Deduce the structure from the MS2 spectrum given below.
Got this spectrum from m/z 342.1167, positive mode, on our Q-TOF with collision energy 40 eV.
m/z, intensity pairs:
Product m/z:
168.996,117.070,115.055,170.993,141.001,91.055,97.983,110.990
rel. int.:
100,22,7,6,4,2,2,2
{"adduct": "[M+H]+", "formula": "C19H19NO3S", "name": "methyl 5-[cyclopropyl(2,3-dihydro-1H-inden-2-yl)carbamoyl]thiophene-2-carboxylate", "smiles": "COC(=O)c1ccc(C(=O)N(C2CC2)C2Cc3ccccc3C2)s1"}
